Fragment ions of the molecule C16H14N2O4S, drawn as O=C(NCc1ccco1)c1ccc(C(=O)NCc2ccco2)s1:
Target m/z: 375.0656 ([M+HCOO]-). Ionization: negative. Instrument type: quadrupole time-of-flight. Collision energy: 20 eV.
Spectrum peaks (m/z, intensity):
peak(206.0280, 100)
peak(207.0236, 3)
peak(329.0599, 37)
peak(331.0684, 9)
CCS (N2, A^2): 188.7
